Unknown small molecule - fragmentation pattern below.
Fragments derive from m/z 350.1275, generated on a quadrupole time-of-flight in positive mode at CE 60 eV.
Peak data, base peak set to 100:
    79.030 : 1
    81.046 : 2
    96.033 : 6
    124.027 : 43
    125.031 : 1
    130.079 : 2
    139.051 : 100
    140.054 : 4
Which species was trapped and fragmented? [M+H]+
Formula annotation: C17H20ClN3O3
Please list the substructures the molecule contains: amide; alcohol; methoxy; benzene ring; pyrrolidine; pyrazole; aryl chloride
Annotation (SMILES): n1c(C(=O)N2CC(CO)C(c3ccc(Cl)cc3)C2)cc(OC)n1C
